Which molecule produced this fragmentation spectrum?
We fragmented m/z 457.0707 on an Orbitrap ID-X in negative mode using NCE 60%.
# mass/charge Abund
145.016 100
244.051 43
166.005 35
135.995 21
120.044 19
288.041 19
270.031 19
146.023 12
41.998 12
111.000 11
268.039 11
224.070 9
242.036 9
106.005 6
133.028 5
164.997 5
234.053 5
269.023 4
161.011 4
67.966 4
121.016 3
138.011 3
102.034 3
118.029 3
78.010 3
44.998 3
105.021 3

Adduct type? [M+HCOO]-. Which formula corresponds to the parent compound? C22H18Cl2N2O2. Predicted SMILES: c1(CNC(=O)c2ccccc2C(=O)NCc2ccc(Cl)cc2)ccc(Cl)cc1. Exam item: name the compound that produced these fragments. N~1~,N~2~-bis(4-chlorobenzyl)phthalamide.
